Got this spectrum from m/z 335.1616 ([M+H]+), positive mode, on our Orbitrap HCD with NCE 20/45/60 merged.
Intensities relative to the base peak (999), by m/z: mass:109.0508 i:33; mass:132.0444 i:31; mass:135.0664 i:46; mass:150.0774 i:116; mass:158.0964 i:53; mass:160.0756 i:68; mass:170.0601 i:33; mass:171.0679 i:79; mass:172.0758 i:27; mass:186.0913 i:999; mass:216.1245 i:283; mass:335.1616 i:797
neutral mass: 334.1542
precursor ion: C18H19N6O+
fragments: 216.1245 C11H14N5+, 186.0913 C12H12NO+, 150.0774 C6H8N5+
formula: C18H18N6O
rdbe: 13
groups: benzene ring; piperidine
smiles: Cc1nnc2c(N3CCCC(c4nc5ccccc5o4)C3)nccn12
